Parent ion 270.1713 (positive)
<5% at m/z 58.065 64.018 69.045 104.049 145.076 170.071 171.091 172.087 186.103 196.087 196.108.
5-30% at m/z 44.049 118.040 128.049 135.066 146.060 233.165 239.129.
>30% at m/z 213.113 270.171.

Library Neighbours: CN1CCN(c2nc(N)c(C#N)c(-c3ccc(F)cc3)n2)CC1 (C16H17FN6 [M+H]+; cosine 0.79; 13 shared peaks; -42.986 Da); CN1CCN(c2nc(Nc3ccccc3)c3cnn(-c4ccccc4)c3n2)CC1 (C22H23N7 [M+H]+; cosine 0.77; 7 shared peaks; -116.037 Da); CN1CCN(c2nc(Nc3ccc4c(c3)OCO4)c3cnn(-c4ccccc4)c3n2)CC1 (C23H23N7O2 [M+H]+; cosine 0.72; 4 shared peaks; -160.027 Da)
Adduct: [M+H]+
Neutral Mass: 269.1640
Candidate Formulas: C15H19N5 (-0.1 ppm), C7H23N7O2S (+2.3 ppm), C12H20FN5O (-4.3 ppm); 5 CHNOPSFCl formulas within 5 ppm
Formula: C15H19N5
Fragments: 213.113 C12H13N4+; 135.066 C6H7N4+; 118.040 C6H4N3+
Groups: tertiary amine, benzene ring, piperazine, pyrimidine
Smiles: c1(N2CCN(C)CC2)cc(-c2ccccc2)nc(N)n1
Instrument: Orbitrap ID-X, MSn scans merged into one pseudo-MS2
Collision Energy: NCE 20/40/60 merged
